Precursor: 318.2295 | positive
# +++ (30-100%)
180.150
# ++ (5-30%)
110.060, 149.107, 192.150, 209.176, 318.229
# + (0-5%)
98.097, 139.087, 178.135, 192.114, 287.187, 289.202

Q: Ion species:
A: [M+H]+
Q: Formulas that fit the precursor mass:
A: C14H28FN5O2 (-1.5 ppm), C17H27N5O (+2.1 ppm), C15H32N3O2P (-3.1 ppm); 8 CHNOPSFCl formulas within 10 ppm
Q: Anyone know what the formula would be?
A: C17H27N5O
Q: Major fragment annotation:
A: 209.176 C11H21N4+; 180.150 C10H18N3+; 110.060 C6H8NO+
Q: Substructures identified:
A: secondary amine; tertiary amine; piperidine; pyrazole
Q: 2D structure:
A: Cc1noc(C)c1CNCC1CCCN(C)C1c1ccnn1C
Q: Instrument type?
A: Bruker timsTOF Pro 2
Q: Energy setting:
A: 20 eV
Q: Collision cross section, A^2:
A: 175.7
